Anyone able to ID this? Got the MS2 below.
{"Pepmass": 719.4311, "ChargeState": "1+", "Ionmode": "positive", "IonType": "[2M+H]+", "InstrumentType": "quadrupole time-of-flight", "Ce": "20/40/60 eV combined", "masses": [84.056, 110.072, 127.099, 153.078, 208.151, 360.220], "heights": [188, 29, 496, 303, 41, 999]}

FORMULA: C19H26FN5O
NAME: 1-{[1-(3-fluorophenyl)cyclohexyl]methyl}-3-[1-(4-methyl-4H-1,2,4-triazol-3-yl)ethyl]urea
SMILES: CC(NC(=O)NCC1(c2cccc(F)c2)CCCCC1)c1nncn1C
